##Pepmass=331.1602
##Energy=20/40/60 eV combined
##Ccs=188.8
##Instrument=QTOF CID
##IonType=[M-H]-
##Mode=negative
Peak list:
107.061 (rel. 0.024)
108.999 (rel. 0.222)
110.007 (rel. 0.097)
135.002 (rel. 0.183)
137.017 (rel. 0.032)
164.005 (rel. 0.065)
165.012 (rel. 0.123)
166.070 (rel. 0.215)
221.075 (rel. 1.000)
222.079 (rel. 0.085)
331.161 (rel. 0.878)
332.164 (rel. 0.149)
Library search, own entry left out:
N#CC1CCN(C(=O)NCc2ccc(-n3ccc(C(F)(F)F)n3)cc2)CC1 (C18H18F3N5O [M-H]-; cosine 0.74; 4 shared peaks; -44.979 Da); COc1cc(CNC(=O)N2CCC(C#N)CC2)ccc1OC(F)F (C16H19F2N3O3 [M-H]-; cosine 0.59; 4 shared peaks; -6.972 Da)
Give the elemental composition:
C17H24N4OS
Identify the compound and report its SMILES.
CC(C)(C)Sc1cc(CNC(=O)N2CCC(C#N)CC2)ccn1
What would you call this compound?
N-{[2-(tert-butylsulfanyl)pyridin-4-yl]methyl}-4-cyanopiperidine-1-carboxamide
